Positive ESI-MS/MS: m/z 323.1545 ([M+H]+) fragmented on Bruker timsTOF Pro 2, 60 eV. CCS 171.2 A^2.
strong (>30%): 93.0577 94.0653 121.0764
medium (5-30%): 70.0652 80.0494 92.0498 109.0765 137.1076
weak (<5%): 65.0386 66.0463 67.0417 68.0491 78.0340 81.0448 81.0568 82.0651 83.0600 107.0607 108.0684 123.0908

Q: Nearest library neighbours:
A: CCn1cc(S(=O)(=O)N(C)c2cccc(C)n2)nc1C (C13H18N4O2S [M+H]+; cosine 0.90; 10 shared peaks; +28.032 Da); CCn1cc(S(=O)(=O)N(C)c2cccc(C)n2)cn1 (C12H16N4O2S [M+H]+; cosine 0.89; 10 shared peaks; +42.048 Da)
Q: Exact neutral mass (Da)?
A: 322.1463
Q: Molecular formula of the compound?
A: C15H22N4O2S
Q: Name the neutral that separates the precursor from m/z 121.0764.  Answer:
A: C8H14N2O2S
Q: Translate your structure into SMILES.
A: CCc1nn(C)c(CC)c1S(=O)(=O)N(C)c1cccc(C)n1
